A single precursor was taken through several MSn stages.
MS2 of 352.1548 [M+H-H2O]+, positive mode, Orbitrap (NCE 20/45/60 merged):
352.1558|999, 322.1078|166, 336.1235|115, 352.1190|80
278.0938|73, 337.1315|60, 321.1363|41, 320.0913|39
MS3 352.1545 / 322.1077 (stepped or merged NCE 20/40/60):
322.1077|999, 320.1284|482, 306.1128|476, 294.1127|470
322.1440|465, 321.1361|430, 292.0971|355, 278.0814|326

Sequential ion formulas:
C21H22NO4+, minus C2H6 gives C19H16NO4+
formula: C21H23NO5
class: Organoheterocyclic compounds > Benzazepines
np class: Alkaloids; Tyrosine alkaloids
name: Fumaritridine
smiles: COc1cc2c(cc1O)C1(OC)Cc3ccc4c(c3C1N(C)CC2)OCO4
